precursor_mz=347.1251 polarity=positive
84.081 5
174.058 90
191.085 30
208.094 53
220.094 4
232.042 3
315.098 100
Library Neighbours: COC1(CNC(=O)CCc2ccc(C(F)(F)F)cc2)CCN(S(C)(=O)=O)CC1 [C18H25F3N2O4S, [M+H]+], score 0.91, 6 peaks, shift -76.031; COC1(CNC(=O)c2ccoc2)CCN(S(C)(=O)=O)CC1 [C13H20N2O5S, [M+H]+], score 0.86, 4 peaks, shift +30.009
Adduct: [M+H]+
Formula: C12H21F3N2O4S
Smiles: O(C)C1(CNC(=O)CCC(F)(F)F)CCN(S(C)(=O)=O)CC1
Instrument: Orbitrap ID-X
Collision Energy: NCE 20
